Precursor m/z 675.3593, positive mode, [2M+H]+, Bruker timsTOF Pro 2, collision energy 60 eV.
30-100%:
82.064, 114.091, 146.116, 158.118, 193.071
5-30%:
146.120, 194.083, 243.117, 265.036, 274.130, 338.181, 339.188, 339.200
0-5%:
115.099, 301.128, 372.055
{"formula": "C15H23N5O4", "fragments": "158.118 C8H16NO2+, 114.091 C6H12NO+, 82.064 C5H8N+", "groups": "methoxy, tertiary amine, pyrrolidine, imidazole, pyrimidine", "smiles": "COCC1CC(OC)CN1Cc1nc2c(=O)n(C)c(=O)n(C)c2[nH]1"}
